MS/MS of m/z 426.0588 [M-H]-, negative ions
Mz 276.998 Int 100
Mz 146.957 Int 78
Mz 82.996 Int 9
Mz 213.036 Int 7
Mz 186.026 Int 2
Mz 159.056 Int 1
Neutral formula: C20H17N3O4S2
Fragment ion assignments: 146.957 C4H3O2S2-, 82.996 C4H3S-
Rings/DBs: 14
Functional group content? aniline nitrogen, sulfonamide, benzene ring, thiophene
Structure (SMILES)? CCOc1ccc(-c2nc(-c3ccc(NS(=O)(=O)c4cccs4)cc3)no2)cc1
Instrument: Orbitrap ID-X
CE: 45% (normalized)
